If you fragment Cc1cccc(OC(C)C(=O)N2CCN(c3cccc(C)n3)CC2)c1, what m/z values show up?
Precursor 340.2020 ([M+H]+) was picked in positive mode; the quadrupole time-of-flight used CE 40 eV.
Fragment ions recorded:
91.055:51% C7H7+, 92.052:13%, 98.061:5% C5H8NO+, 99.068:8% C5H9NO+,
105.070:4% C8H9+, 107.086:28% C8H11+, 108.069:6% C6H8N2+, 109.076:13% C6H9N2+,
115.055:5% C9H7+, 117.071:9% C9H9+, 121.077:87% C7H9N2+, 133.077:83% C8H9N2+,
135.081:100% C9H11O+, 135.093:78% C8H11N2+, 136.089:13%, 161.108:30% C10H13N2+,
175.111:7%, 176.119:15% C10H14N3+, 178.135:13% C10H16N3+, 232.145:4% C13H18N3O+
